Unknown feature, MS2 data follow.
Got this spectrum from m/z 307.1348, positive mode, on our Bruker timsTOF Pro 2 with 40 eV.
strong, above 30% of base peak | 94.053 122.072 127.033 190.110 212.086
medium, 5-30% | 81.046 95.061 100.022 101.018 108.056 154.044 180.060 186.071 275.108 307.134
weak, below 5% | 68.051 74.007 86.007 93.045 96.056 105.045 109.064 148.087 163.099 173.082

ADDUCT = [M+H]+
FORMULA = C13H18N6OS
SMILES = COCCc1nsc(N2CCN(c3ccnnc3)CC2)n1
